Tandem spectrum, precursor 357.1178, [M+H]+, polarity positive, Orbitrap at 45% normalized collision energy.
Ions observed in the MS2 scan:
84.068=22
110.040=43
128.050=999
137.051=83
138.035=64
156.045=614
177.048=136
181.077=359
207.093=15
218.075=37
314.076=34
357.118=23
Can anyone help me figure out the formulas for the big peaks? 181.077 C9H10FN2O+, 177.048 C9H9N2S+, 156.045 C10H6NO+, 138.035 C7H5FNO+, 137.051 C7H6FN2+. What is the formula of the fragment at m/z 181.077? C9H10FN2O+. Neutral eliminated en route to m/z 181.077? C9H8N2S. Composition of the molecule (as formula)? C18H17FN4OS. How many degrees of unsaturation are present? 12. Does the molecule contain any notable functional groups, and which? amide; aniline nitrogen; benzene ring; pyridine; piperazine; aryl fluoride. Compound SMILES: Cc1cc(F)cnc1C(=O)N1CCN(c2nsc3ccccc23)CC1.
